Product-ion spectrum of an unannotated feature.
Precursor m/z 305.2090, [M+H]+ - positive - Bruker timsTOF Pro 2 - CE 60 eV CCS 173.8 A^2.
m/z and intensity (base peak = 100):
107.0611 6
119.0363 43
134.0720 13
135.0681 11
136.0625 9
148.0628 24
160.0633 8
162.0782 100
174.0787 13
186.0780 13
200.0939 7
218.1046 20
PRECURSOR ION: C15H25N6O+
FORMULA: C15H24N6O
SMILES: CN1CCN(c2ncnc3c2cnn3C(C)(C)C)CC1CO
